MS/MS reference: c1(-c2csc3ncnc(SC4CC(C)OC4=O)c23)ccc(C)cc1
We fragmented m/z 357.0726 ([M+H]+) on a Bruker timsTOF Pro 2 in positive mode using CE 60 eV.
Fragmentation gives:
large | 257.0206 [C13H9N2S2+]
medium | 225.0483 [C13H9N2S+],259.0184,241.9991 [C12H6N2S2+],224.0421 [C10H12N2S2+],154.0659,198.0382,251.0637,171.0269
small | 210.0330,209.0303 [C13H7NS+],199.0441
Ion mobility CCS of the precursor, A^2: 177.8
